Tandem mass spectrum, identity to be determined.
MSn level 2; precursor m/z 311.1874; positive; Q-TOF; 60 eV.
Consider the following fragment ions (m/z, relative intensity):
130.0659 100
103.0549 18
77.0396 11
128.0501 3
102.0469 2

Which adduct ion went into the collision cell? [M+H]+. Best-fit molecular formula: C18H22N4O. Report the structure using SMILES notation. OC1CC(Cn2cccn2)CC1NCc1cccc2cc[nH]c12.
